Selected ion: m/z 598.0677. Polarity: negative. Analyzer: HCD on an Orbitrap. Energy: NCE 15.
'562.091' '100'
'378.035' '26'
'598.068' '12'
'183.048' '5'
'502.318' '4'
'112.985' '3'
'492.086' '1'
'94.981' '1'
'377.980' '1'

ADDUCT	[M+Cl]-
FORMULA	C25H20F7NO4S
PRECURSOR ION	C25H20ClF7NO4S-
FRAGMENTS	562.091 C25H19F7NO4S-; 183.048 C9H11O2S-
CLASS	Biphenyls and derivatives
SMILES	CCS(=O)(=O)c1ccc(CC(=O)Nc2ccc(-c3ccc(C(O)(C(F)(F)F)C(F)(F)F)cc3F)cc2)cc1
